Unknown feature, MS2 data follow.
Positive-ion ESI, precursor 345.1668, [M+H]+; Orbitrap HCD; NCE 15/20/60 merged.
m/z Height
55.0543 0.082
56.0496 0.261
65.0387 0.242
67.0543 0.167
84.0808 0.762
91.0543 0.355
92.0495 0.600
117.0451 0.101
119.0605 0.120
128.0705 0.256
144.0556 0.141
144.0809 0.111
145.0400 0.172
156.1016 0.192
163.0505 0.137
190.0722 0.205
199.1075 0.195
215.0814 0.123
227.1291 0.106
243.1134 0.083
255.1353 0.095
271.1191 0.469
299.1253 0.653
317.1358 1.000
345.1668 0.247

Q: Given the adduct [M+H]+, what is the neutral mass? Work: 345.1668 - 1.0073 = 344.1595 Da.
My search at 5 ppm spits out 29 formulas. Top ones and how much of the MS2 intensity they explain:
C16H20N6O3 -0.5 ppm, 100%
C16H28N2O2S2 +0.9 ppm, 81%
C11H21ClN10O +2.0 ppm, 85%
C10H21N10O2P +2.5 ppm, 100%
C15H24N2O7 +3.4 ppm, 87%
Result: C16H20N6O3 (-0.5 ppm, RDBE 10). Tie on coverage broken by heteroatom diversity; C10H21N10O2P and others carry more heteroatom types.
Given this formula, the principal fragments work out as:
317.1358 C14H17N6O3+, loss of ethylene (C2H4)
299.1253 C14H15N6O2+, loss of ethanol (C2H6O)
128.0705 C6H10NO2+, loss of C10H11N5O
92.0495 C6H6N+, loss of C10H15N5O3
84.0808 C5H10N+, loss of C11H11N5O3; tetrahydropyridinium (piperidine type)
65.0387 C5H5+, loss of C11H16N6O3
56.0496 C3H6N+, loss of C13H15N5O3
Annotation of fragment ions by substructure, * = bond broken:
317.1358 *OC(=O)N1CCC(NC(=O)c2nnn(-c3ccccc3)n2)CC1
299.1253 *C(=O)N1CCC(NC(=O)c2nnn(-c3ccccc3)n2)CC1
84.0808 *C1CCN(*)CC1
Final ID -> CCOC(=O)N1CCC(NC(=O)c2nnn(-c3ccccc3)n2)CC1 | C16H20N6O3
Remember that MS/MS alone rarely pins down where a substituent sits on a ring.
